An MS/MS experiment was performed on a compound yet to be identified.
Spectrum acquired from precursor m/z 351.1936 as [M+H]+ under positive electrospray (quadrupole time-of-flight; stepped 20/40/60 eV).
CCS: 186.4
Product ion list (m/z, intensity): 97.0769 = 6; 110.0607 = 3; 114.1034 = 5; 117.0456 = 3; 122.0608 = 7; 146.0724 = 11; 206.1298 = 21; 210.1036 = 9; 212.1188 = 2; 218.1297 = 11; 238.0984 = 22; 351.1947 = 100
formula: C19H22N6O
groups: phenol, aniline nitrogen, nitrile, pyridine, pyrrolidine, pyrimidine
smiles: Cc1nc(N2CCC(c3cc(O)nc(N4CCCC4)n3)C2)ccc1C#N
name: 6-{3-[6-hydroxy-2-(pyrrolidin-1-yl)pyrimidin-4-yl]pyrrolidin-1-yl}-2-methylpyridine-3-carbonitrile
